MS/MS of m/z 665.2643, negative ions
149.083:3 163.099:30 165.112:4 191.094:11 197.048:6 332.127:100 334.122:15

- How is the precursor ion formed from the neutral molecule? [2M-H]-
- Give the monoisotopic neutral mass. 333.1356
- Which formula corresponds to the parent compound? C16H20ClN5O
- Key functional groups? amide; tertiary amine; benzene ring; piperidine; aryl chloride
- Molecular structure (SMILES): O=C(CN1CCCCC1c1nc[nH]n1)NCc1ccc(Cl)cc1
- Assigned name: N-[(4-chlorophenyl)methyl]-2-[2-(1H-1,2,4-triazol-3-yl)piperidin-1-yl]acetamide
- MS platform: Bruker timsTOF Pro 2
- CE: 60 eV
- CCS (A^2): 245.0
